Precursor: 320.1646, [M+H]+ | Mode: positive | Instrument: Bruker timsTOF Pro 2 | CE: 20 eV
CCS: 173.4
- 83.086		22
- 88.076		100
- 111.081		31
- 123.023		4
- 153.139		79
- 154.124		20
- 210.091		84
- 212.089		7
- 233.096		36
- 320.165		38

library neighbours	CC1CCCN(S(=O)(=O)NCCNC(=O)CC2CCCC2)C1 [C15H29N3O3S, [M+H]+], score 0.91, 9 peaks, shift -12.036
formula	C13H25N3O4S
smiles	O=C(CC1CCCC1)NCCNS(=O)(=O)N1CCOCC1
name	2-cyclopentyl-N-{2-[(morpholine-4-sulfonyl)amino]ethyl}acetamide
